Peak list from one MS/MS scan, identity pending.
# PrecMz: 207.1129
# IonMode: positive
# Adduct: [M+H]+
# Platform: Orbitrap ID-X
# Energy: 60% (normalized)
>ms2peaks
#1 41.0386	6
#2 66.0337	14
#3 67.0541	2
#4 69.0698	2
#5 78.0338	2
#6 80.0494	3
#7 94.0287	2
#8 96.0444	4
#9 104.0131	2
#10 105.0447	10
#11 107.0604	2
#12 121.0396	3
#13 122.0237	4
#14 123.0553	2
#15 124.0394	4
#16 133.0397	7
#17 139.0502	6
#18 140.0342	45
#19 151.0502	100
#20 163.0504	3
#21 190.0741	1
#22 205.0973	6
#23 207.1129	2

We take [M+H]+, so the intact neutral weighs 207.1129 - 1.0073 = 206.1056 Da.
There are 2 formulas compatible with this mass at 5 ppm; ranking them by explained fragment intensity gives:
C11H14N2O2 +0.5 ppm, 80%
C6H15ClN6 +4.6 ppm, 4%
Anyone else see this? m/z 124.0394 fits C6H6NO2+ from C11H14N2O2 but nothing from C6H15ClN6.
Highest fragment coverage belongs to C11H14N2O2, which deviates by +0.5 ppm and has RDBE 6.
Fragment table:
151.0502 C7H7N2O2+, loss of C4H8
139.0502 C6H7N2O2+, loss of C5H8
133.0397 C7H5N2O+, loss of C4H10O
124.0394 C6H6NO2+, loss of C5H9N
105.0447 C6H5N2+, loss of C5H10O2
66.0337 C4H4N+, loss of C7H11NO2
41.0386 C3H5+, loss of C8H10N2O2
Likely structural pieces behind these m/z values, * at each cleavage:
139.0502 *N(*)c1cc(C(=O)O)ccn1
124.0394 *c1cc(C(=O)O)ccn1
66.0337 *C1CCN(*)C1
Assigned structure OC(=O)c1ccnc(N2CCC(C)C2)c1; molecular formula C11H14N2O2.
This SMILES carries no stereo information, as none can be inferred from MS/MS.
